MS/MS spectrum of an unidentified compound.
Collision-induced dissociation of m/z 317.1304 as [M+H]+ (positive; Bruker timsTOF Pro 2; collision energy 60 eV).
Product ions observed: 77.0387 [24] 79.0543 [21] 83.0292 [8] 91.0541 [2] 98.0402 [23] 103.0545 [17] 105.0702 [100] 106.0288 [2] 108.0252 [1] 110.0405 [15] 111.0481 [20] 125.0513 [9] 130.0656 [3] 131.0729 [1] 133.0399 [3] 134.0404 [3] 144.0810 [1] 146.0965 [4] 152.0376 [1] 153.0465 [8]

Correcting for [M+H]+, the parent compound comes out at 317.1304 - 1.0073 = 316.1231 Da.
Candidates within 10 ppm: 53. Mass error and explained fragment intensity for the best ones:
C10H17FN8OS +0.4 ppm, 100%
C14H18F2N2O4 -1.1 ppm, 100%
C17H17FN2O3 +2.5 ppm, 100%
C15H14F2N6 -5.3 ppm, 100%
C10H14F2N8O2 +7.4 ppm, 100%
Fragment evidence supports C17H17FN2O3 and C15H14F2N6 equally; accepted formula C17H17FN2O3 at +2.5 ppm with RDBE 10.
Given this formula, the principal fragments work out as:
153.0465 C7H6FN2O+, loss of C10H12O2
133.0399 C7H5N2O+, loss of C10H13FO2
125.0513 C6H6FN2+, loss of C11H12O3
111.0481 C6H6FN+, loss of C11H12NO3
110.0405 C6H5FN+, loss of C11H13NO3
105.0702 C8H9+, loss of C9H9FN2O3
103.0545 C8H7+, loss of C9H11FN2O3
79.0543 C6H7+, loss of C11H11FN2O3
77.0387 C6H5+, loss of C11H13FN2O3; phenyl
This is methyl N-{2-fluoro-5-[2-(2-methylphenyl)acetamido]phenyl}carbamate (C17H17FN2O3): COC(=O)Nc1cc(NC(=O)Cc2ccccc2C)ccc1F
